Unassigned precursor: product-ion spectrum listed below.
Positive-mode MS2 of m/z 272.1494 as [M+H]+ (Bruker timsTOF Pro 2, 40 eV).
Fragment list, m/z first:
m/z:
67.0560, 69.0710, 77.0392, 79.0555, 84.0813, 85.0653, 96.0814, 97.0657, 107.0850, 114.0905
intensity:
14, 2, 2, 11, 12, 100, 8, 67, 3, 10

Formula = C13H21NO5
Smiles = O=C(NCC1(C(=O)O)CCOCC1)C1CCCCO1
